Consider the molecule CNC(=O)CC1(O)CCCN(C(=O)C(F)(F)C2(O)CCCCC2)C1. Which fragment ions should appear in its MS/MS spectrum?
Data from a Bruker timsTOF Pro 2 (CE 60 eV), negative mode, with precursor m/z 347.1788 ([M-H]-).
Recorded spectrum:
m/z 72.046 : 152; 78.036 : 71; 92.050 : 114; 94.010 : 146; 94.014 : 69; 94.027 : 53; 94.030 : 95; 96.045 : 999; 107.013 : 60; 108.045 : 506; 136.039 : 376; 176.052 : 332.
Ion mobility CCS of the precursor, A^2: 175.1
